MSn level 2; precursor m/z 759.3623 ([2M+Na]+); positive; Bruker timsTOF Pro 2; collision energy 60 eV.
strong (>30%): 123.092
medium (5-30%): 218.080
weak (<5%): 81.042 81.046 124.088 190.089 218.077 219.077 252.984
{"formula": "C20H24N4O3", "fragments": "218.080 C12H12NO3+; 81.046 C4H5N2+", "smiles": "Cc1nc(C)n(-c2ccc(C(=O)N3C(C(=O)O)CC4CCCCC43)cc2)n1"}
